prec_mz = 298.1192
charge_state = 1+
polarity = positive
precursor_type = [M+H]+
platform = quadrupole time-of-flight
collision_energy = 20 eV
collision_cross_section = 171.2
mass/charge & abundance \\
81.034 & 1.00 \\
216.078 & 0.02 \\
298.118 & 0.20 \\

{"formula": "C16H15N3O3", "precursor_ion": "C16H16N3O3+", "fragments": "81.034 C5H5O+", "groups": "amide; pyridine; furan", "smiles": "N(Cc1ccco1)C(=O)c1cc(C2CC2)nc2onc(C)c12"}
